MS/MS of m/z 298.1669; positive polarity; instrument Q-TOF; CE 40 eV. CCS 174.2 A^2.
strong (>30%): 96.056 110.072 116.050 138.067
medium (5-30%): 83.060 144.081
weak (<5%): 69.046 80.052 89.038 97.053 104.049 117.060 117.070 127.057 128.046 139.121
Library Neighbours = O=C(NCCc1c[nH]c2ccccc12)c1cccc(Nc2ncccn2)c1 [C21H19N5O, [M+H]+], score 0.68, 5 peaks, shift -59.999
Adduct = [M+H]+
Formula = C16H19N5O
Precursor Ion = C16H20N5O+
Fragments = 144.081 C10H10N+, 138.067 C6H8N3O+, 110.072 C5H8N3+, 96.056 C4H6N3+
Rdbe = 10
Smiles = Cn1ncc(CCC(=O)NC(C)(C)c2cccc(C#N)c2)n1
Name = N-[2-(3-cyanophenyl)propan-2-yl]-3-(2-methyl-2H-1,2,3-triazol-4-yl)propanamide
